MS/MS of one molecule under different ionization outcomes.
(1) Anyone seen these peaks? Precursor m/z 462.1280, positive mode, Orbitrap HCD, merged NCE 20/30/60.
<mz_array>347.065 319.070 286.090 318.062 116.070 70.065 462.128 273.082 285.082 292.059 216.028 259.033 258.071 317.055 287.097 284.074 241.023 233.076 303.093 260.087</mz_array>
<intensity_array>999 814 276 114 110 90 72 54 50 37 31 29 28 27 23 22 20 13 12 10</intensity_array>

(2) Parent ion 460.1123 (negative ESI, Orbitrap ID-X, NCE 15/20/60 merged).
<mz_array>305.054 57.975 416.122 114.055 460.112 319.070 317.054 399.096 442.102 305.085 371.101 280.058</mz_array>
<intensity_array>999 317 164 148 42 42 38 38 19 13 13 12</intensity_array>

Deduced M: 461.1207 from 462.1280 as [M+H]+, 461.1196 from 460.1123 as [M-H]-.
Formula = C25H20FN3O3S
Fragments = from the [M+H]+ precursor, 347.065 C20H12FN2OS+, 319.070 C19H12FN2S+, 318.062 C19H11FN2S+, 116.070 C5H10NO2+, 70.065 C4H8N+
Name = 1-({[3-cyano-4-(4-fluorophenyl)-6-phenyl-2-pyridinyl]sulfanyl}acetyl)proline
Smiles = N#Cc1c(-c2ccc(F)cc2)cc(-c2ccccc2)nc1SCC(=O)N1CCCC1C(=O)O
